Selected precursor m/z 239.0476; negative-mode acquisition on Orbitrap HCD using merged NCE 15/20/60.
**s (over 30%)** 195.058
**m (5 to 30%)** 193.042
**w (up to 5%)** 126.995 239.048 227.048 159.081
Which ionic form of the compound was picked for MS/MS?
[M-H]-
Which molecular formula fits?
C12H13ClO3
Output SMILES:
O=C(O)C1(c2cccc(Cl)c2)CCOCC1
